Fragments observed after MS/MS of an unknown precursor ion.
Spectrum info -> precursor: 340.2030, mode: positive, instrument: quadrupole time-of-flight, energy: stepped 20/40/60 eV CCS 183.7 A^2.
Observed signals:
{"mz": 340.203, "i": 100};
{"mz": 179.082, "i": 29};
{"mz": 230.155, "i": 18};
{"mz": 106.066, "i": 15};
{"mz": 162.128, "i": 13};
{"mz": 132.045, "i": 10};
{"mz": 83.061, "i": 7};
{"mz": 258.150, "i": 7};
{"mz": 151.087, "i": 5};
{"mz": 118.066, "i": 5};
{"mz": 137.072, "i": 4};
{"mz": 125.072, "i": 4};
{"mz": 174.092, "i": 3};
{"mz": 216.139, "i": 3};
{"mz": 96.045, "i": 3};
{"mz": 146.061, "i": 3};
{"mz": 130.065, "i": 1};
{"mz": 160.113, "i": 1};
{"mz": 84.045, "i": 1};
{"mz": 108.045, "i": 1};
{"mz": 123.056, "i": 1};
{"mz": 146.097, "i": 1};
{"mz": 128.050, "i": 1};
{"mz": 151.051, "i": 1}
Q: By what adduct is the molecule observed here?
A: [M+H]+
Q: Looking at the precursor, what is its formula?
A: C20H26N3O2+
Q: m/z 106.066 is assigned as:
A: C7H8N+
Q: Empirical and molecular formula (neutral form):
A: C20H25N3O2
Q: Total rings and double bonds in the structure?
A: 10
Q: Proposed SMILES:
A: O=C(CCCc1nc(C2CC2)no1)N1CCCCCc2ccccc21
